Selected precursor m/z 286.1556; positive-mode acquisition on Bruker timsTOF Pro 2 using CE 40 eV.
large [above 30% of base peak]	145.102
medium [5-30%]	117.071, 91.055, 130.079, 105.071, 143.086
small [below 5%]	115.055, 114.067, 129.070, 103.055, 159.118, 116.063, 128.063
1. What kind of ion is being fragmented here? [M+H]+
2. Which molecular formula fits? C16H19N3O2
3. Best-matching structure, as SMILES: CNC(=O)Cc1noc(C2(C)CCCc3ccccc32)n1
